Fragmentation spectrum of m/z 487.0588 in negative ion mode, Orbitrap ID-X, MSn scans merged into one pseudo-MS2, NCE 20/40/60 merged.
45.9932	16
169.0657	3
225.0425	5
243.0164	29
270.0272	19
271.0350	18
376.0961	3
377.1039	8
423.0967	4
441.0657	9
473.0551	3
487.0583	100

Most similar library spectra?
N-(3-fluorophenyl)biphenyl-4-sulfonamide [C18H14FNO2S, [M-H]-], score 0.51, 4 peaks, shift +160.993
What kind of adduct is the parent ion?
[M-H]-
Formulas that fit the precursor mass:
C15H17ClF4N6O4S (+0.8 ppm), C25H16N2O7S (-3.6 ppm), C16H23F6O4PS2 (-3.9 ppm); 271 CHNOPSFCl formulas within 5 ppm
Empirical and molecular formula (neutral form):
C25H16N2O7S
What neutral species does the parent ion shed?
NO2 (a nitro radical) to 441.0657
Structure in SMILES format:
O=S(=O)(Nc1cc(O)c2c(=O)c3cc([N+](=O)[O-])ccc3oc2c1)c1ccc(-c2ccccc2)cc1
Name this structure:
PGAM1-IN-2
